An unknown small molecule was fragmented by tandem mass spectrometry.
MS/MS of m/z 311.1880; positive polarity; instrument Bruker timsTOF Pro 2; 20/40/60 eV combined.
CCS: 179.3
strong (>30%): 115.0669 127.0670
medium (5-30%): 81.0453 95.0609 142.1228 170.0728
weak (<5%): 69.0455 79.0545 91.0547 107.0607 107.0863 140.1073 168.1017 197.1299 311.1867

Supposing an [M+H]+ ion, M works out to 311.1880 - 1.0073 = 310.1807 Da.
Formula: C15H23FN4O2, +0.7 ppm, RDBE 6 (one of 22 candidates at 10 ppm).
Main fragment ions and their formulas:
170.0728 C7H9FN3O+, loss of C8H15NO
142.1228 C8H16NO+, loss of C7H8FN3O
127.0670 C6H8FN2+, loss of C9H16N2O2
115.0669 C5H8FN2+, loss of C10H16N2O2
95.0609 C5H7N2+, loss of C10H17FN2O2
81.0453 C4H5N2+, loss of C11H19FN2O2
This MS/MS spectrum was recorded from O=C(NCc1cnn(CCF)c1)NC1CCC2(CC1)COC2, which has the formula C15H23FN4O2.
